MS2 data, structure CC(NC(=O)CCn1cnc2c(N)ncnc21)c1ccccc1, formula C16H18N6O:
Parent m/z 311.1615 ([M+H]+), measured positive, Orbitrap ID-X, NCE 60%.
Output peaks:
major, >30%: 72.044 [C3H6NO+]; 105.070 [C8H9+]; 136.062 [C5H6N5+]
moderate, 5-30%: 44.013 [CH2NO+]; 79.054 [C6H7+]
minor, <5%: 95.049; 103.054 [C8H7+]; 119.035 [C5H3N4+]; 137.046
